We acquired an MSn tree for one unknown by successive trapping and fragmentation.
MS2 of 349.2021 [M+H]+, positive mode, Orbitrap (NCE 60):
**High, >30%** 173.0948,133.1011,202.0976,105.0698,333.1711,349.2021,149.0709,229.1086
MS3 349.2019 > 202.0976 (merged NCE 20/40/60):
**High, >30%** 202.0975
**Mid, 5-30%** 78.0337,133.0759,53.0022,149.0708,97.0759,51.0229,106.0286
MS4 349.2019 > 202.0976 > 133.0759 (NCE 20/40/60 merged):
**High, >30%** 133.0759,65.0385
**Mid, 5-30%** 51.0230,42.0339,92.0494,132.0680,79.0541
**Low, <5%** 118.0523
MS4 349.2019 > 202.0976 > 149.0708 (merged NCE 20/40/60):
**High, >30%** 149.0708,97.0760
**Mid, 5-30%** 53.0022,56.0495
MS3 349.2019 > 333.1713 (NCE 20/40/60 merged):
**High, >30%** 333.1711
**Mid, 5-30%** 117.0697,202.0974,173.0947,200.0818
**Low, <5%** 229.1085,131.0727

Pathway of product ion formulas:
C21H25N4O+ -(C10H13N)-> C11H12N3O+ -(C3H3N)-> C8H9N2O+
C21H25N4O+ -(CH4)-> C20H21N4O+
- State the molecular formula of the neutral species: C21H24N4O
- Putative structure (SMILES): Cc1cc(C)n(-c2ccc(C(=O)NCc3ccc(C(C)C)cc3)cn2)n1
- Identified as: 6-(3,5-DIMETHYL-1H-PYRAZOL-1-YL)-N-{[4-(PROPAN-2-YL)PHENYL]METHYL}PYRIDINE-3-CARBOXAMIDE
